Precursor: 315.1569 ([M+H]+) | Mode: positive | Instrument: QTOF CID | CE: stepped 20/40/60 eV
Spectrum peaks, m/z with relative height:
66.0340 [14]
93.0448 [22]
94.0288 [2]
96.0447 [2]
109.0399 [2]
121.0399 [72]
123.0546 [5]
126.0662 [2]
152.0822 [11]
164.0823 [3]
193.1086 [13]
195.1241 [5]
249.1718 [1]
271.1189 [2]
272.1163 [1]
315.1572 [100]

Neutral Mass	314.1491
Precursor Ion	C15H19N6O2+
Fragments	121.0399 C6H5N2O+; 93.0448 C5H5N2+; 66.0340 C4H4N+
Formula	C15H18N6O2
Rdbe	10
Groups	amide; methoxy; aniline nitrogen; piperazine; pyrimidine
Smiles	COc1ccnc(N2CCN(C(=O)c3cncnc3C)CC2)n1
Name	4-methoxy-2-[4-(4-methylpyrimidine-5-carbonyl)piperazin-1-yl]pyrimidine
